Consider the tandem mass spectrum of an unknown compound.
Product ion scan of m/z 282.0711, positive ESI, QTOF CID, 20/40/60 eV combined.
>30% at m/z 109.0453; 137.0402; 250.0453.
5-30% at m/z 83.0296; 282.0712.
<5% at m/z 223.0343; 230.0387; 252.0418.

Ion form [M+H]+; neutral M computed as 282.0711 - 1.0073 = 281.0638.
The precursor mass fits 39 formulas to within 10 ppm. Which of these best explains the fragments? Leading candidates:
C12H12FN3O2S +1.4 ppm, 99%
C9H13F2N3O3S -2.7 ppm, 99%
C10H14F2NO4P +3.5 ppm, 99%
C9H10F3N3O4 +5.3 ppm, 99%
C14H10F3NO2 -9.0 ppm, 99%
Both C12H12FN3O2S and C9H10F3N3O4 account for the product ions equally. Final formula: C12H12FN3O2S (+1.4 ppm, RDBE 8).
MS2 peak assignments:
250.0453 C11H9FN3OS+, loss of methanol (CH4O)
137.0402 C8H6FO+, loss of C4H7N3OS
109.0453 C7H6F+, loss of C5H7N3O2S; fluorobenzyl
Candidate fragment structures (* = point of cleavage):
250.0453 *Cc1nsc(NC(=O)c2cc(C)ccc2F)n1
137.0402 *C(=O)c1cc(C)ccc1F
109.0453 *c1cc(C)ccc1F
Compound: 2-fluoro-N-[3-(methoxymethyl)-1,2,4-thiadiazol-5-yl]-5-methylbenzamide. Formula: C12H12FN3O2S. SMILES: COCc1nsc(NC(=O)c2cc(C)ccc2F)n1.
Remember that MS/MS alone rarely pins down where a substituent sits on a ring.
